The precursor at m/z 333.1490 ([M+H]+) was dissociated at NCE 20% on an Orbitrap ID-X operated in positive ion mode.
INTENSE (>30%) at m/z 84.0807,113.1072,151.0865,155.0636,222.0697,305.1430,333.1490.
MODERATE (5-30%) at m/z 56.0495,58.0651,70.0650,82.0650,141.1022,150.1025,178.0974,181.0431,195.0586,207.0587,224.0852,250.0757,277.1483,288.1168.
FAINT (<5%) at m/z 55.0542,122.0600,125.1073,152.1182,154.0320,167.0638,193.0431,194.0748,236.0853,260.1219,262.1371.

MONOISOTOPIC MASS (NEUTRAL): 332.1419
What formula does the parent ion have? C15H21N6OS+
Peak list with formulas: 250.0757 C10H12N5OS+; 181.0431 C8H9N2OS+; 155.0636 C7H11N2S+; 84.0807 C5H10N+; 82.0650 C5H8N+
Which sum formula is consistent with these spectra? C15H20N6OS
How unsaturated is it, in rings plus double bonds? 9
Which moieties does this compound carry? amide, secondary amine, piperidine, thiazole
What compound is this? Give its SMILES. O=C(Nc1nc2c(s1)CCCC2)c1cn(C2CCNCC2)nn1
